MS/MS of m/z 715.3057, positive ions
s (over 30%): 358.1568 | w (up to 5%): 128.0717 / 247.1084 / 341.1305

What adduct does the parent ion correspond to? [2M+H]+
Provide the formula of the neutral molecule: C19H20FN3O3
Substructures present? amide, benzene ring, aryl fluoride
Candidate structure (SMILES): NC(=O)CCCCC(=O)Nc1cccc(C(=O)Nc2cccc(F)c2)c1
Which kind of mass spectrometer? Bruker timsTOF Pro 2
CE: 20 eV
CCS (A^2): 246.7
